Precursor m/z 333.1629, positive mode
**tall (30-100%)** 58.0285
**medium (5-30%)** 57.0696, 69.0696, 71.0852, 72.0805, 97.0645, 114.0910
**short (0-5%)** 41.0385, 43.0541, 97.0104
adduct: [M+H]+
formula: C18H24N2O2S
fragments: 114.0910 C6H12NO+; 72.0805 C4H10N+; 58.0285 C2H4NO+
groups: amide; secondary amine; benzene ring; thiophene
smiles: CC(C)(C)NC(=O)COc1ccc(CNCc2cccs2)cc1
instrument: Orbitrap ID-X
collision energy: NCE 60%
